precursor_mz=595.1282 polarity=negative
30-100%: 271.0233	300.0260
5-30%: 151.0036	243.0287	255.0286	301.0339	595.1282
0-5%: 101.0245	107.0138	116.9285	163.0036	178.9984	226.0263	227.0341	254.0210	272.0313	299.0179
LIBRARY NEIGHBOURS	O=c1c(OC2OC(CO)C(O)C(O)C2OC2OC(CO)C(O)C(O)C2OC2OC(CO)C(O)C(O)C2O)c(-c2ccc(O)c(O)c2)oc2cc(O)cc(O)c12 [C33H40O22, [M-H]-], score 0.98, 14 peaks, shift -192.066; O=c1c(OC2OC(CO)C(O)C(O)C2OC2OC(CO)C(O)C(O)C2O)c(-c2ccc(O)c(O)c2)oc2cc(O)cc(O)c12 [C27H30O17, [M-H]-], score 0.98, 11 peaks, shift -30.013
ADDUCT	[M-H]-
NEUTRAL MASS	596.1377
FORMULA	C26H28O16
FRAGMENTS	300.0260 C15H8O7-; 271.0233 C14H7O6-; 255.0286 C14H7O5-
DIAGNOSTIC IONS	151.0036 = flavonoid A-ring RDA ion (1,3A-)
CLASS	Flavonoid glycosides
SMILES	O=c1c(OC2OC(CO)C(O)C(O)C2OC2OCC(O)(CO)C2O)c(-c2ccc(O)c(O)c2)oc2cc(O)cc(O)c12
INSTRUMENT	Orbitrap ID-X
COLLISION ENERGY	merged NCE 20/45/60
